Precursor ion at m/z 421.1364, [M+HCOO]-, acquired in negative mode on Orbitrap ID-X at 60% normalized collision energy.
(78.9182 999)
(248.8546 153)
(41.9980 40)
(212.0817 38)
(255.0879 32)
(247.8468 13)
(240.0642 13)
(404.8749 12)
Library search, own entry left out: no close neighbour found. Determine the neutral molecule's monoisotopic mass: 376.1383. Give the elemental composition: C17H20N4O6.
